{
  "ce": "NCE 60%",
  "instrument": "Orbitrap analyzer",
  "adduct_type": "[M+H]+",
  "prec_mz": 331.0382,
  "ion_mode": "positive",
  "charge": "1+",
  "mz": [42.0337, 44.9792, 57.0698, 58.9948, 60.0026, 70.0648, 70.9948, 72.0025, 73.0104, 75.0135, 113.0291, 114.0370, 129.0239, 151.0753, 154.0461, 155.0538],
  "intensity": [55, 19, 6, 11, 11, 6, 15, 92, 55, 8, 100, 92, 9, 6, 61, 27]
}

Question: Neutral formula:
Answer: C13H12F2N2O2S2
Question: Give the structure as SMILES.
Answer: Cc1nc(C)c(S(=O)(=O)N2CCc3c(F)cc(F)cc32)s1
